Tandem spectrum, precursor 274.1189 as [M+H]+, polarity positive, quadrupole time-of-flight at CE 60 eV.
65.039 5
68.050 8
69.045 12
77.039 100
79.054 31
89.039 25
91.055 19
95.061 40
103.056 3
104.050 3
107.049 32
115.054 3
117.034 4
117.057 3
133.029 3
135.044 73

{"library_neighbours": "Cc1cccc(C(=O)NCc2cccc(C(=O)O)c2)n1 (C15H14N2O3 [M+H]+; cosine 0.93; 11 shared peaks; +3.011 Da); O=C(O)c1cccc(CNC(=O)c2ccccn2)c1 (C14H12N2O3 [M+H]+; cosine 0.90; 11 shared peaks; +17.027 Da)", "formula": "C14H15N3O3", "fragments": "135.044 C8H7O2+, 95.061 C5H7N2+, 77.039 C6H5+", "diagnostic_ions": "91.055 = benzyl/tropylium; 77.039 = phenyl", "groups": "carboxylic acid, amide, benzene ring, pyrazole", "smiles": "CC(C(=O)NCc1cccc(C(=O)O)c1)n1cccn1"}
